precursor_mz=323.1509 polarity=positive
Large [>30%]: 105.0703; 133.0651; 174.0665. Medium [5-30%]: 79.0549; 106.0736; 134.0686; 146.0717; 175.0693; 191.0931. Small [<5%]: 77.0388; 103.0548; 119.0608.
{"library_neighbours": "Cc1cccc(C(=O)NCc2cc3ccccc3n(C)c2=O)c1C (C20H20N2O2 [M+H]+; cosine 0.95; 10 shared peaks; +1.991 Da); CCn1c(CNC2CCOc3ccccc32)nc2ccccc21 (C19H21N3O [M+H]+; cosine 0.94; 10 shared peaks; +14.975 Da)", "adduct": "[M+H]+", "formula": "C18H18N4O2", "fragments": "191.0931 C9H11N4O+, 174.0665 C9H8N3O+, 146.0717 C8H8N3+, 133.0651 C9H9O+, 105.0703 C8H9+, 103.0548 C8H7+, 79.0549 C6H7+, 77.0388 C6H5+", "groups": "amide, benzene ring, pyrazole, pyrimidine", "smiles": "Cc1cc2ncc(C(=O)NC3CCOc4ccccc43)c(C)n2n1", "instrument": "Bruker timsTOF Pro 2", "collision_energy": "40 eV"}
